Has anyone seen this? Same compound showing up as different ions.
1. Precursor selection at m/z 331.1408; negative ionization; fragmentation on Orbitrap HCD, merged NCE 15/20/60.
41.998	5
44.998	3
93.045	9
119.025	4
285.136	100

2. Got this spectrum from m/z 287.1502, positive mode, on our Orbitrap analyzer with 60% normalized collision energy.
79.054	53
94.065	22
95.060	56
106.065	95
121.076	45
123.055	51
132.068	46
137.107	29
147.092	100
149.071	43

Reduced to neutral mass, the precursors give 286.1426 from 331.1408 as [M+HCOO]-, 286.1429 from 287.1502 as [M+H]+.
Deduce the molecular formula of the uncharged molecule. C15H18N4O2
Assign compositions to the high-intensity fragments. from the [M+H]+ precursor, 147.092 C9H11N2+, 132.068 C8H8N2+, 123.055 C6H7N2O+, 106.065 C7H8N+, 95.060 C5H7N2+
Candidate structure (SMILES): C1(c2nn(C)cc2C(=O)Nc2ccncc2)CCOCC1
